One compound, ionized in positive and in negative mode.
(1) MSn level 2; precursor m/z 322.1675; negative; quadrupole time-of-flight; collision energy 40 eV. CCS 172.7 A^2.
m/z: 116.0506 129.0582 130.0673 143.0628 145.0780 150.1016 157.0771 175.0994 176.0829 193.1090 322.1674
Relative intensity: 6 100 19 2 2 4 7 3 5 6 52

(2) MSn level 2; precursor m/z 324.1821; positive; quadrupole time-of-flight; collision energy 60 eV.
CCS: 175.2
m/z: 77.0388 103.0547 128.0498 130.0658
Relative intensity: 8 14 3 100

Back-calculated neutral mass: 323.1748 from 322.1675 as [M-H]-; 323.1748 from 324.1821 as [M+H]+.
Assigned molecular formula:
C18H21N5O
List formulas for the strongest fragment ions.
from the [M+H]+ precursor, 130.0658 C9H8N+, 77.0388 C6H5+
Proposed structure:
NC(=O)c1cnn2c1CC(CNCc1cccc3[nH]ccc13)CC2
